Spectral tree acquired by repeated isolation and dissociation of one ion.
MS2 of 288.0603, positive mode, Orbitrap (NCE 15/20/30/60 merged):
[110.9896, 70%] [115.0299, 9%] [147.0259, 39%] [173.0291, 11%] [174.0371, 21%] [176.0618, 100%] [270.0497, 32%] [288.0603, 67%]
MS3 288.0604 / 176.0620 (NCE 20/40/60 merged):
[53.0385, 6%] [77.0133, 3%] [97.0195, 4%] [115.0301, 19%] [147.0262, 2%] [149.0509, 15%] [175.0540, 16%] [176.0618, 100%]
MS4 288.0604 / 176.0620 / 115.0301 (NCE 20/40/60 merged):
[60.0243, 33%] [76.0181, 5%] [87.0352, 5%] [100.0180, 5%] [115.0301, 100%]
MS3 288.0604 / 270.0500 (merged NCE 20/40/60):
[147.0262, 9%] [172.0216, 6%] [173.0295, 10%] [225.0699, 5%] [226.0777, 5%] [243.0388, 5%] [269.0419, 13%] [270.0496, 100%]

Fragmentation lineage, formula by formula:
C14H11FN3OS+, minus C5H4OS gives C9H7FN3+
C14H11FN3OS+, minus H2O gives C14H9FN3S+
Selected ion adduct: [M+H-H2O]+
Formula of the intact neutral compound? C14H12FN3O2S
In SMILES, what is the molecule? OC(CNc1ncc(F)cn1)c1ccc(-c2cccs2)o1
